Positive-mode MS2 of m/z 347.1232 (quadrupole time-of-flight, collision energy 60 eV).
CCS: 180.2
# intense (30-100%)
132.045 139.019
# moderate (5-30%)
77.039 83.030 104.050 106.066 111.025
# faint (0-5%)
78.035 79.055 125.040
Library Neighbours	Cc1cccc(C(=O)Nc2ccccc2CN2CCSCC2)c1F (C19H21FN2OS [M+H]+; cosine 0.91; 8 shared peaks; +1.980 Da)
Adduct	[M+H]+
Candidate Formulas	C18H19FN2O2S (+2.3 ppm), C18H14N6O2 (-5.5 ppm), C13H28ClO4PS (+7.2 ppm); 89 CHNOPSFCl formulas within 10 ppm
Formula	C18H19FN2O2S
Smiles	O=C(Nc1ccccc1CN1CCSCC1)c1ccc(O)cc1F
